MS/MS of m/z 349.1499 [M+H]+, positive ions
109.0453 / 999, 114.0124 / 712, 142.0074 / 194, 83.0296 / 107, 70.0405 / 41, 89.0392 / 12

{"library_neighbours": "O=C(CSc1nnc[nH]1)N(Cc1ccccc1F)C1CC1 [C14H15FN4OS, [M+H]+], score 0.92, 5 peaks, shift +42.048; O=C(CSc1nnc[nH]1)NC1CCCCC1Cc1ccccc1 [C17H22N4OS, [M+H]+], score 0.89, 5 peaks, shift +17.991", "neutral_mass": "348.1420", "formula": "C17H21FN4OS", "precursor_ion": "C17H22FN4OS+", "smiles": "CC(C)n1cnnc1SCC(=O)N(Cc1ccccc1F)C1CC1", "instrument": "Bruker timsTOF Pro 2", "collision_energy": "60 eV", "ccs": "178.5"}
